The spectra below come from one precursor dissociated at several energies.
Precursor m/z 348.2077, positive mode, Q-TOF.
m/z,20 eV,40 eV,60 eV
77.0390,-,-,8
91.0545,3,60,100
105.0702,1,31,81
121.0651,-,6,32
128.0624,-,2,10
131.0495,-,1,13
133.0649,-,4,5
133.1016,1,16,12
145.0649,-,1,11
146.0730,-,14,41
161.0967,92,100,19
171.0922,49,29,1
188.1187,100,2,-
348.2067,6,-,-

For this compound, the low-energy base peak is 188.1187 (C11H14N3+) and the high-energy base peak is 91.0545 (C7H7+).
adduct: [M+H]+
formula: C22H25N3O
smiles: Cc1ccc2c(c1)OCCCC2NCc1nccn1Cc1ccccc1
name: N-[(1-benzyl-1H-imidazol-2-yl)methyl]-8-methyl-2,3,4,5-tetrahydro-1-benzoxepin-5-amine
